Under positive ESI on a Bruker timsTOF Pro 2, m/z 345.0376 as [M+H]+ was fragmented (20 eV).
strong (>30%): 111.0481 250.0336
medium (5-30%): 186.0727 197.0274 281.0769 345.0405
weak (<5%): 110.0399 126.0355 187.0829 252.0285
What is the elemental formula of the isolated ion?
C13H14FN2O4S2+
Anyone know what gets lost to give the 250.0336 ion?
CH5NO2S
What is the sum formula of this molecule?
C13H13FN2O4S2
Structure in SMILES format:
CNS(=O)(=O)c1cccc(S(=O)(=O)Nc2ccccc2F)c1
